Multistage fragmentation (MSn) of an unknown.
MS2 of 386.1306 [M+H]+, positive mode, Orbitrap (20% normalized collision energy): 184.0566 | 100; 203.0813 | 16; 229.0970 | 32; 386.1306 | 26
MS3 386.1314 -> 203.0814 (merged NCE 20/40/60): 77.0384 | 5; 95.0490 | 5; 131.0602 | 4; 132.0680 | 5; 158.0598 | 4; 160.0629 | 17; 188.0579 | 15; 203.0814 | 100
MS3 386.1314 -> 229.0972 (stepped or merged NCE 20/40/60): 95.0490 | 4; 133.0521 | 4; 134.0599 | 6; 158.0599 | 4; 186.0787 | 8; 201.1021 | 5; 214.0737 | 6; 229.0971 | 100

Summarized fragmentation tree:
C20H18F2N3O3+ -(C9H7F2NO)-> C11H11N2O2+
C20H18F2N3O3+ -(C7H5F2NO)-> C13H13N2O2+
formula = C20H17F2N3O3
smiles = c1cc(OC)ccc1-c1ccc(=O)n(CCNC(=O)c2c(F)cccc2F)n1
